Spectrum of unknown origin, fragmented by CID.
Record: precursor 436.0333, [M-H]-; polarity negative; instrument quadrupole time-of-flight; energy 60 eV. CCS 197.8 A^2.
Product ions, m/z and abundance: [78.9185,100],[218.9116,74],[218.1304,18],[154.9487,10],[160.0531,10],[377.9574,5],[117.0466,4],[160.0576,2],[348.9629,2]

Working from [M-H]-: M = 436.0333 + 1.0073 = 437.0406 Da.
Allowing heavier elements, C18H20BrN3O3S fits at -0.7 ppm (RDBE 10).
Fragment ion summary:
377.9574 C14H9BrN3O3S-, loss of C4H10
218.9116 C6H4BrO2S-, loss of C12H15N3O
218.1304 C12H16N3O-, loss of C6H3BrO2S
160.0531 C8H6N3O-, loss of C10H13BrO2S
154.9487 C6H4Br-, loss of C12H15N3O3S
117.0466 C7H5N2-, loss of C11H14BrNO3S
78.9185 Br-, loss of C18H19N3O3S; bromide
Final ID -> NC(=O)c1cc(N2CCCCC2)ccc1NS(=O)(=O)c1cccc(Br)c1 | C18H20BrN3O3S
